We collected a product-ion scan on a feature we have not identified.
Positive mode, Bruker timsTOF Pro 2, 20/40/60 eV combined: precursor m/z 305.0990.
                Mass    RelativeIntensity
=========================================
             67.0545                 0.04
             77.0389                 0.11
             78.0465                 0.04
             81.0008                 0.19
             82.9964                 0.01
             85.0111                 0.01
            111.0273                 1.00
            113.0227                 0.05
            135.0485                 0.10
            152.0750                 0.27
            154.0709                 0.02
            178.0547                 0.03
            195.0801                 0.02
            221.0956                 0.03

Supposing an [M+H]+ ion, M works out to 305.0990 - 1.0073 = 304.0917 Da.
60 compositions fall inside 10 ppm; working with C12H20N2O3S2 (+0.6 ppm; RDBE 4).
Breaking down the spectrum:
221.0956 C8H17N2O3S+, loss of C4H4S
178.0547 C6H12NO3S+, loss of C6H9NS
152.0750 C5H14NO2S+, loss of C7H7NOS
135.0485 C5H11O2S+, loss of C7H10N2OS
111.0273 C6H7S+, loss of C6H14N2O3S
81.0008 CH5O2S+, loss of C11H16N2OS
Output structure CC(CCS(C)(=O)=O)NC(=O)NC(C)c1cccs1, formula C12H20N2O3S2.
